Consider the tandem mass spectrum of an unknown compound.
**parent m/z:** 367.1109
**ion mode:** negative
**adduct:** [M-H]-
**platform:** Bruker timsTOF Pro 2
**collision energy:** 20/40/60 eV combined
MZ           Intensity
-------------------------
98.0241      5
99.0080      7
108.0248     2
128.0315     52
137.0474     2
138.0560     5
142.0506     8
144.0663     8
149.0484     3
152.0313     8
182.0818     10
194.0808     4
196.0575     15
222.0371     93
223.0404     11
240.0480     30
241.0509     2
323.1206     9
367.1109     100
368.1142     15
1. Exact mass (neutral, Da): 368.1184
2. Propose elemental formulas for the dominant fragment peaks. 323.1206 C16H17F2N2O3-, 222.0371 C11H6F2NO2-, 196.0575 C10H8F2NO-, 182.0818 C9H12NO3-, 152.0313 C8H4F2N-, 144.0663 C6H10NO3-, 142.0506 C6H8NO3-, 128.0315 C6H4F2N-
3. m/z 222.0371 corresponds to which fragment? C11H6F2NO2-
4. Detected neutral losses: CO2 (carbon dioxide) to 323.1206
5. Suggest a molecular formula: C17H18F2N2O5
6. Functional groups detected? carboxylic acid; amide; lactam; benzene ring; morpholine; aryl fluoride
7. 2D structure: O=C(O)CC1CN(C(=O)C2CC(=O)N(c3cc(F)cc(F)c3)C2)CCO1
8. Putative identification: 2-{4-[1-(3,5-difluorophenyl)-5-oxopyrrolidine-3-carbonyl]morpholin-2-yl}acetic acid
